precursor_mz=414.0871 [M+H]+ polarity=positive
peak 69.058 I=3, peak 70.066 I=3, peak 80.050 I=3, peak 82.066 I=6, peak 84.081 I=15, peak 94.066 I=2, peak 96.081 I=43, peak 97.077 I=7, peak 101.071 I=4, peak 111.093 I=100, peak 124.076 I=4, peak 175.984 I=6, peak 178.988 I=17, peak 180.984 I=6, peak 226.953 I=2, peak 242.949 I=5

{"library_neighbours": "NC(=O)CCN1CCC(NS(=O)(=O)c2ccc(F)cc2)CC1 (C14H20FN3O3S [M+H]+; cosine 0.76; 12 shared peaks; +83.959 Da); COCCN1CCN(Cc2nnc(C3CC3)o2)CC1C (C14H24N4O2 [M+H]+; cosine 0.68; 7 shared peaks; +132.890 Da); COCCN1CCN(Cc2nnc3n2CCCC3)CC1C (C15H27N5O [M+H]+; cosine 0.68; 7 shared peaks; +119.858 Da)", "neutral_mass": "413.0788", "formula": "C15H19ClF3N3O3S", "diagnostic_ions": "84.081 = tetrahydropyridinium (piperidine type)", "smiles": "CNC(=O)CN1CCC(NS(=O)(=O)c2ccc(Cl)cc2C(F)(F)F)CC1", "name": "2-{4-[4-chloro-2-(trifluoromethyl)benzenesulfonamido]piperidin-1-yl}-N-methylacetamide", "instrument": "Bruker timsTOF Pro 2", "collision_energy": "60 eV", "ccs": "193.4"}
